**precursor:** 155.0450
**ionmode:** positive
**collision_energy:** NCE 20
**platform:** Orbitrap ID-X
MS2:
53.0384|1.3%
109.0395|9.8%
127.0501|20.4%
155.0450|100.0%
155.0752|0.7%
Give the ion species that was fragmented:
[M+H]+
Q: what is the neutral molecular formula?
C6H6N2O3
What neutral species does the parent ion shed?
CO (carbon monoxide) to 127.0501, CH2O2 (formic acid (or H2O + CO)) to 109.0395
Total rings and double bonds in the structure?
5
What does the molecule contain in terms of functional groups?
carboxylic acid
Which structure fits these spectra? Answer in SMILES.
Cc1cc(=O)c(C(=O)O)n[nH]1
